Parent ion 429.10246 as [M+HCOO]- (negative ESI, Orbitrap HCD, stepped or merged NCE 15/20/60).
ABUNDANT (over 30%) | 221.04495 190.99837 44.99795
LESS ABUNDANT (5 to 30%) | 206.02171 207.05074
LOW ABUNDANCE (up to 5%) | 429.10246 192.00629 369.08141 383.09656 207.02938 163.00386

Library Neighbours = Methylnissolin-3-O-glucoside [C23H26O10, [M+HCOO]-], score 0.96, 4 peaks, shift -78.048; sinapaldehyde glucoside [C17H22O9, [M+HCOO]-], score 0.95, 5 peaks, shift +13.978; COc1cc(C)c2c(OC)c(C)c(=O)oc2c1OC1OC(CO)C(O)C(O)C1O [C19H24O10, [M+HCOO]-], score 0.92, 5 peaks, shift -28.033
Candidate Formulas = C18H19ClF2N2O3 (-2.5 ppm), C21H20O5S (+2.9 ppm), C15H13FN10S (+3.4 ppm), C17H20O10 (-3.6 ppm), C16H27Cl2O4P (+4.8 ppm); 84 CHNOPSFCl formulas within 5 ppm
Formula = C17H20O10
Fragments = 221.04495 C11H9O5-, 206.02171 C10H6O5-, 44.99795 CHO2-
Np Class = Shikimates and Phenylpropanoids; Coumarins; Simple coumarins
Name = 6,7-dimethoxy-8-[(2S,3R,4S,5S,6R)-3,4,5-trihydroxy-6-(hydroxymethyl)oxan-2-yl]oxychromen-2-one
Smiles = O=c1ccc2cc(OC)c(OC)c(OC3OC(CO)C(O)C(O)C3O)c2o1
